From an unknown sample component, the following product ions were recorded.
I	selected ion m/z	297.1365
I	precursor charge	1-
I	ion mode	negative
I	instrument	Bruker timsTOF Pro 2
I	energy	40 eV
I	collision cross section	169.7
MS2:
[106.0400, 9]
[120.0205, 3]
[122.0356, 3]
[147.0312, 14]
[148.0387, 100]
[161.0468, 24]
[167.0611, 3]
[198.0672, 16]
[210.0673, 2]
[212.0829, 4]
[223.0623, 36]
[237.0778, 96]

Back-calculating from [M-H]-, 297.1365 + 1.0073 yields a neutral mass of 298.1438 Da.
Formula: C16H18N4O2, +2.7 ppm, RDBE 10 (one of 28 candidates at 10 ppm).
Product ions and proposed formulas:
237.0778 C13H9N4O-, loss of C3H8O
223.0623 C12H7N4O-, loss of C4H10O
161.0468 C7H5N4O-, loss of C9H12O
147.0312 C6H3N4O-, loss of C10H14O
122.0356 C5H4N3O-, loss of C11H13NO
120.0205 C5H2N3O-, loss of C11H15NO
106.0400 C5H4N3-, loss of C11H13NO2
So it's Cc1noc2ncnc(NC(CCCO)c3ccccc3)c12, which fits C16H18N4O2.
